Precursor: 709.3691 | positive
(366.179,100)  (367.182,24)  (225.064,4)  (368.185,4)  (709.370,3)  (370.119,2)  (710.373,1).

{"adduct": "[2M+Na]+", "formula": "C19H25N3O3", "fragments": "366.179 C19H25N3NaO3+; 225.064 C11H10N2NaO2+", "groups": "amide, urea, benzene ring, pyrrolidine", "smiles": "O=C(NCC(=O)N1CCc2ccccc21)N1CCC2(CCOCC2)C1", "instrument": "Bruker timsTOF Pro 2", "collision_energy": "20/40/60 eV combined", "ccs": "266.2"}
